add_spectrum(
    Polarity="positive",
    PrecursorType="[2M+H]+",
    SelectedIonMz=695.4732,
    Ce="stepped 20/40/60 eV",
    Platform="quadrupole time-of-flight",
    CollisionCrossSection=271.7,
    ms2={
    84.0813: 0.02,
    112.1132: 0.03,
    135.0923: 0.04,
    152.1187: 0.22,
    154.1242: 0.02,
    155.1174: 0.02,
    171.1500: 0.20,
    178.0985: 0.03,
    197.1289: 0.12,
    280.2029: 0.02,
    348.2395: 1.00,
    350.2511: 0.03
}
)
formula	C18H29N5O2
fragments	348.2395 C18H30N5O2+, 197.1289 C10H17N2O2+, 171.1500 C9H19N2O+, 152.1187 C8H14N3+, 135.0923 C8H11N2+
rdbe	7
groups	amide, urea, piperidine, pyrazole
smiles	CC(=O)N1CCC(CCNC(=O)N2CCCCC2c2cn[nH]c2)CC1
